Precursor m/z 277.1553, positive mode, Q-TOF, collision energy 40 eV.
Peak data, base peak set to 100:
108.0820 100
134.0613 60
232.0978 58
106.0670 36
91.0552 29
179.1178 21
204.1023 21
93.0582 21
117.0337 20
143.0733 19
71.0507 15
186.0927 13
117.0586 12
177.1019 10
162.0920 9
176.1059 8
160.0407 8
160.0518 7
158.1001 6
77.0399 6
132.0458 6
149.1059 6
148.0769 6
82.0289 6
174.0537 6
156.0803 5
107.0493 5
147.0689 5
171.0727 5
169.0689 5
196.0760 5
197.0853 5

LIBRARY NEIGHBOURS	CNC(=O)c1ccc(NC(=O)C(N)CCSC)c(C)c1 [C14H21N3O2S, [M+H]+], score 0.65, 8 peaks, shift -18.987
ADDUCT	[M+H]+
NEUTRAL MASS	276.1474
FORMULA	C15H20N2O3
NEUTRAL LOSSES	C2H7N (dimethylamine or ethylamine) to 232.0978
SMILES	CCNC(=O)c1ccc(C)c(NC(=O)C2CCCO2)c1
